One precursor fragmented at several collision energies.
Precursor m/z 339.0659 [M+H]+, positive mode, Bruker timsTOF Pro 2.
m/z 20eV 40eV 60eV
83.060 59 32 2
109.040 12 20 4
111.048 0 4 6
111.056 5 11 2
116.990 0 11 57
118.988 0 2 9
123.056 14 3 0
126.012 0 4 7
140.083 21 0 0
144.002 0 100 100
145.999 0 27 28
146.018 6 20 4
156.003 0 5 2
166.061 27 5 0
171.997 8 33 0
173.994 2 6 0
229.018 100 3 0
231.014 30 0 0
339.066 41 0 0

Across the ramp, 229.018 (C9H7ClFN2O2+) is the base peak at the low end and 144.002 (C6H4ClFN+) at the high end.
fragments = 229.018 C9H7ClFN2O2+, 171.997 C7H4ClFNO+, 166.061 C7H8N3O2+, 146.018 C6H6ClFN+, 144.002 C6H4ClFN+, 111.056 C5H7N2O+, 109.040 C5H5N2O+, 83.060 C4H7N2+
formula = C14H12ClFN4O3
smiles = O=C(NCc1nc(C2CC2)no1)C(=O)Nc1ccc(Cl)cc1F
